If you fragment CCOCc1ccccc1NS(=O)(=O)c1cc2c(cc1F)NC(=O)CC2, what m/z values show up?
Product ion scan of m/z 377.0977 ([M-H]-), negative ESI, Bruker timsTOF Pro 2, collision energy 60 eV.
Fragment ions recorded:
mz,intensity
92.0509,5
144.0455,100
164.0518,32
217.0771,4
219.0927,2
225.0837,2
245.0721,2
246.0789,2
247.0880,6
251.0825,2
263.0830,5
265.0778,3
267.0942,6
279.0795,2
